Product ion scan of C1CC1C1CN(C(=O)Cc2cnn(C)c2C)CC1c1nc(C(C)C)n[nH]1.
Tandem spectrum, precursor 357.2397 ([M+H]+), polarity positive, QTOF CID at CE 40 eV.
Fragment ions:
109.076 100
112.087 12
138.104 5
190.134 8
192.150 79
204.150 10
219.161 4
221.176 56
